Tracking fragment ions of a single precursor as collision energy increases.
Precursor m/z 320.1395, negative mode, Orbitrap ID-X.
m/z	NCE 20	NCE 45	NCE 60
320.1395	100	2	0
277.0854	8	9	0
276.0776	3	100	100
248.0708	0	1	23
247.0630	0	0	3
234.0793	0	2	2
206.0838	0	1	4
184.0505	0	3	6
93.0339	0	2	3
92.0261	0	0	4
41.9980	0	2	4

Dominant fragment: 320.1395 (C19H18N3O2-) at low energy, 276.0776 (C16H10N3O2-) at high energy.
adduct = [M-H]-
formula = C19H19N3O2
smiles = CC(C)Oc1ccc(C(=O)Nc2cccc(-c3ccn[nH]3)c2)cc1
